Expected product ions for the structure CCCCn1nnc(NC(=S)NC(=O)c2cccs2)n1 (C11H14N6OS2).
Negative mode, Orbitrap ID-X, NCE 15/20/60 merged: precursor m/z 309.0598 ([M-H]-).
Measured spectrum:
Major (30-100%): [150.996; 126.001 [C5H4NOS-]; 82.995 [C4H3S-]; 41.998 [CNO-]]
Moderate (5-30%): [247.065; 195.976; 66.009 [C2N3-]; 57.975 [CNS-]]
